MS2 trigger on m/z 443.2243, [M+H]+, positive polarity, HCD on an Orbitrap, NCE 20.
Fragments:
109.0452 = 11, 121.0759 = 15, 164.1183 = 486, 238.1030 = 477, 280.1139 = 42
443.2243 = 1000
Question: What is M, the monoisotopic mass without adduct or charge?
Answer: 442.2169
Question: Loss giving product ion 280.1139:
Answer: C9H13N3
Question: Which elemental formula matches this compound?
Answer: C27H27FN4O
Question: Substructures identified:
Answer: amide; aniline nitrogen; benzene ring; pyridine; indole; piperazine; aryl fluoride
Question: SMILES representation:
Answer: O=C(CCc1cn(Cc2ccccc2F)c2ccccc12)N1CCN(c2ccccn2)CC1
Question: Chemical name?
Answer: 3-{1-[(2-FLUOROPHENYL)METHYL]-1H-INDOL-3-YL}-1-[4-(PYRIDIN-2-YL)PIPERAZIN-1-YL]PROPAN-1-ONE
